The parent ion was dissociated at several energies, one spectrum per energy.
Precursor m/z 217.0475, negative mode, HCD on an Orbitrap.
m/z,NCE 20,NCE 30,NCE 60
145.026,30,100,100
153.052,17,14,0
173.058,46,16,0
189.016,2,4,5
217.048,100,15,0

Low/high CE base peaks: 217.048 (C10H8F3O2-) / 145.026 (C7H4F3-).
ADDUCT	[M-H]-
FORMULA	C10H9F3O2
SMILES	FC(F)(F)c1cccc(CCC(=O)O)c1
